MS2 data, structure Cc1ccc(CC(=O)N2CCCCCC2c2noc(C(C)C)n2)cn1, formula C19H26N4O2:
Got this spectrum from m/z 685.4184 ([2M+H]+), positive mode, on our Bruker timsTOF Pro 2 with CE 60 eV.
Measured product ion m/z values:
ions = {98.097: (100, "C6H12N+"), 123.090: (7, "C7H11N2+"), 134.059: (29, "C8H8NO+"), 140.118: (5, "C7H14N3+"), 210.159: (24, "C11H20N3O+"), 231.150: (5, "C14H19N2O+"), 343.214: (62, "C19H27N4O2+")}
CCS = 265.8
